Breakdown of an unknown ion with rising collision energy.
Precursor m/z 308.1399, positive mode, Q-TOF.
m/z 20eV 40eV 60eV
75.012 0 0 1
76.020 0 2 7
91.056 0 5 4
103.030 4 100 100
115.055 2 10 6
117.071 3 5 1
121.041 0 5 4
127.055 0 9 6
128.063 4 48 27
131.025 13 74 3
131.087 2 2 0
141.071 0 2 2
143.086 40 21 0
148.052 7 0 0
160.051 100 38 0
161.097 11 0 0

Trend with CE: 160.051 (C8H6N3O+) dominant early, 103.030 (C6H3N2+) dominant late.
1. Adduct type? [M+H]+
2. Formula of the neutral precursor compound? C18H17N3O2
3. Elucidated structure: N#Cc1ccc(C(=O)NCC2CCOC2c2ccccc2)nc1
4. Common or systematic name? 5-cyano-N-{[(2R,3S)-2-phenyloxolan-3-yl]methyl}pyridine-2-carboxamide
